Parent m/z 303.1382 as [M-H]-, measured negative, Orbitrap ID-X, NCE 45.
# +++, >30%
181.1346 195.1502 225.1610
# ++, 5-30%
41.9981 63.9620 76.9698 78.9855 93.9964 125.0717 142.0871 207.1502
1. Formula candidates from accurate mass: C13H24N2O4S (-0.7 ppm), C14H17FN6O (+2.3 ppm), C13H21F5O2 (-2.3 ppm); 13 CHNOPSFCl formulas within 5 ppm
2. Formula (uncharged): C13H24N2O4S
3. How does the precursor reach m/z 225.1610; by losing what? CH2O2S
4. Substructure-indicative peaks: 41.9981 = cyanate
5. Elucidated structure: CC1CC(C(=O)NC2CCCN(S(C)(=O)=O)C2)CCO1
